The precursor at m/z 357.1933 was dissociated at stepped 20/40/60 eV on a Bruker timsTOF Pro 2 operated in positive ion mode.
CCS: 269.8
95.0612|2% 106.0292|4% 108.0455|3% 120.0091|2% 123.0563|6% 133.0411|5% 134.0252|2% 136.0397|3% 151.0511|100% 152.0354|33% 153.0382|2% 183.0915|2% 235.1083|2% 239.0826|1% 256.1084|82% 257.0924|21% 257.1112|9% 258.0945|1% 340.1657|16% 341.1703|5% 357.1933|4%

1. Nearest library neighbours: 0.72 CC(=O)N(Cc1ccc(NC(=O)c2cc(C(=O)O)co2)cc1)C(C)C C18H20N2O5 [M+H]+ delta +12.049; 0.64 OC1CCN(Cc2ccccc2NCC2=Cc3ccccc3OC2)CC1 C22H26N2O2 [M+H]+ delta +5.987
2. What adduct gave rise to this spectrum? [M+H]+
3. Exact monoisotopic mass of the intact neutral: 356.1848
4. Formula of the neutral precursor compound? C19H24N4O3
5. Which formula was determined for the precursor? C19H25N4O3+
6. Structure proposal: CC(=O)N(Cc1ccc(NC(=O)c2cc(C(N)=O)cn2C)cc1)C(C)C
